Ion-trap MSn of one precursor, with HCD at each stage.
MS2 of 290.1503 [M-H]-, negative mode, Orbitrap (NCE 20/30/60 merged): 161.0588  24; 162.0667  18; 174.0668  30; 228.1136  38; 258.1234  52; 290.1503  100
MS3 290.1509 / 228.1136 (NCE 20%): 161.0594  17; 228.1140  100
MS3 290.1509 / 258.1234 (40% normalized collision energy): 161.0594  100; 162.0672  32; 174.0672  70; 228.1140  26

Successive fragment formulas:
C15H20N3O3-, minus C2H6O2 gives C13H14N3O-
C15H20N3O3-, minus CH4O gives C14H16N3O2-
1. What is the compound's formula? C15H21N3O3
2. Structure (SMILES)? COC1(CNc2cc(C)nc3onc(C)c23)CCOCC1
